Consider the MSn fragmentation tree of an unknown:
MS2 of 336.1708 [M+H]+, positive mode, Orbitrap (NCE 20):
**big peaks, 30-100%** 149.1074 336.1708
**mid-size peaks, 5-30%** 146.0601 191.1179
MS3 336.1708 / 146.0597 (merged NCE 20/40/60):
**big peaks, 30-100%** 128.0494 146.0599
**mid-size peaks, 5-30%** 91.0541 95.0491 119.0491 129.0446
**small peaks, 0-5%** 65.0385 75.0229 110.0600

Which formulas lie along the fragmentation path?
C20H22N3O2+, minus C11H14N2O gives C9H8NO+
FORMULA: C20H21N3O2
SMILES: O=C1CC(CC(=O)N(Cc2ccccn2)C2CC2)c2ccccc2N1
